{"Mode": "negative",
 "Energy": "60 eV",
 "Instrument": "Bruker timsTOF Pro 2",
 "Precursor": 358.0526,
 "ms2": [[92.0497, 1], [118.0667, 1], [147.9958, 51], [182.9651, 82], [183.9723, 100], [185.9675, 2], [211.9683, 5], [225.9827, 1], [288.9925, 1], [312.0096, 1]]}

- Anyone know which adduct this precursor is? [M-H]-
- Neutral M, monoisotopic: 359.0592
- Which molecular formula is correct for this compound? C18H15Cl2N3O
- Candidate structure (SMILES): O=C(c1cc2c(Cl)c(Cl)ccc2[nH]1)N1CCCC1c1ccncc1
